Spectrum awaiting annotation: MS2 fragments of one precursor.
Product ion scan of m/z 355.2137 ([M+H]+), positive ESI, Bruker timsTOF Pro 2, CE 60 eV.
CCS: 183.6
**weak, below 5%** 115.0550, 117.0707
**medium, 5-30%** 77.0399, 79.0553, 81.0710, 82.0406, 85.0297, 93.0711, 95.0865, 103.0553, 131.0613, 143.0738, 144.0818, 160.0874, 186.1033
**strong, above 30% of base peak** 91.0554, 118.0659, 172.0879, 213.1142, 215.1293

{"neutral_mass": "354.2056", "precursor_ion": "C20H27N4O2+", "fragments": "213.1142 C12H13N4+, 172.0879 C10H10N3+, 91.0554 C7H7+", "diagnostic_ions": "91.0554 = benzyl/tropylium; 77.0399 = phenyl", "formula": "C20H26N4O2", "rdbe": "10", "smiles": "CC1CCC(CCC(=O)N2CCn3c(Cc4ccccc4)nnc3C2)O1", "name": "1-{3-benzyl-5H,6H,7H,8H-[1,2,4]triazolo[4,3-a]pyrazin-7-yl}-3-(5-methyloxolan-2-yl)propan-1-one"}
